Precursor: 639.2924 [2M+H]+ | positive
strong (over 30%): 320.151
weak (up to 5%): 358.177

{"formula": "C17H21NO5", "groups": "carboxylic acid, amide, benzene ring, pyrrolidine", "smiles": "C1(C(=O)O)CCCN1C(=O)c1cccc(OCC2CCCO2)c1", "instrument": "Bruker timsTOF Pro 2", "collision_energy": "20 eV", "ccs": "245.3"}
